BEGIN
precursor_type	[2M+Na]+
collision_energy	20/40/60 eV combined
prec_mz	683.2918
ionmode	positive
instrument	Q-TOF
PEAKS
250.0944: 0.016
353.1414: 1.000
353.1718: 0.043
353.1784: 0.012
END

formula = C17H22N4OS
smiles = c1(C(C(=O)Nc2cc(C)nn2C)N2CCSCC2)ccccc1
